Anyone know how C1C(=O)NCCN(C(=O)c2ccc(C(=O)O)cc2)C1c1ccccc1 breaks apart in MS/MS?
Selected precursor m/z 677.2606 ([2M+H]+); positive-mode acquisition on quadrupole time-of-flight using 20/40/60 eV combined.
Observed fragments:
big peaks (30-100%): 131.0498 [C9H7O+] / 339.1351 [C19H19N2O4+]
mid-size peaks (5-30%): 103.0552 [C8H7+] / 149.0240 [C8H5O3+] / 173.1081 [C11H13N2+] / 191.0818 [C10H11N2O2+] / 192.0661 [C10H10NO3+] / 235.0714 [C11H11N2O4+]
Collision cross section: 259.1
